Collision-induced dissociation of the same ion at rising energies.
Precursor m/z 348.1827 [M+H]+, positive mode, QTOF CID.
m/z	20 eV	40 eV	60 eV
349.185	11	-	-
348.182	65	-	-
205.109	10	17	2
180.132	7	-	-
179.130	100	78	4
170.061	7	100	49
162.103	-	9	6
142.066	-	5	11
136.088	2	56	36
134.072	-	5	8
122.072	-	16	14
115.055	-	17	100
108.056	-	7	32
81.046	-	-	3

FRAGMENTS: 205.109 C10H13N4O+; 179.130 C9H15N4+; 170.061 C11H8NO+; 142.066 C10H8N+; 136.088 C7H10N3+; 122.072 C6H8N3+; 108.056 C5H6N3+
FORMULA: C20H21N5O
SMILES: n1cccc(N2CCCN(C(=O)c3ccc(-c4ccccc4)[nH]3)CC2)n1
